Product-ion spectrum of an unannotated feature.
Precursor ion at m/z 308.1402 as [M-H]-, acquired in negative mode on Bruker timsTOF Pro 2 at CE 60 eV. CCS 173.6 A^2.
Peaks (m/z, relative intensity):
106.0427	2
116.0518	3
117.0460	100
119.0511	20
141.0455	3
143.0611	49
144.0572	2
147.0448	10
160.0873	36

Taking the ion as [M-H]-, the neutral mass is 308.1402 + 1.0073 = 309.1475 Da.
Formula: C18H19N3O2, -0.8 ppm, RDBE 11 (one of 26 candidates at 10 ppm).
My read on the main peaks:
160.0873 C9H10N3-, loss of C9H8O2
147.0448 C9H7O2-, loss of C9H11N3
143.0611 C9H7N2-, loss of C9H11NO2
119.0511 C8H7O-, loss of C10H11N3O
117.0460 C7H5N2-, loss of C11H13NO2
Cleaved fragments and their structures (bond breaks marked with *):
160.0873 *NC(C)c1nc2ccccc2[nH]1
147.0448 *C(=O)CCc1ccccc1O
143.0611 *C(C)c1nc2ccccc2[nH]1
119.0511 *CCc1ccccc1O
What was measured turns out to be n1c(C(C)NC(=O)CCc2ccccc2O)[nH]c2ccccc12, i.e. C18H19N3O2.
